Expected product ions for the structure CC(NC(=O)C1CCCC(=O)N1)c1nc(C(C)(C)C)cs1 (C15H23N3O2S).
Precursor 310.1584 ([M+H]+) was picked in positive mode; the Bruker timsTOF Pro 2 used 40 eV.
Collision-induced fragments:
strong (>30%): 168.0846 [C9H14NS+]
medium (5-30%): 98.0602 [C5H8NO+] 152.0534 [C8H10NS+] 153.0609 [C8H11NS+] 170.0815
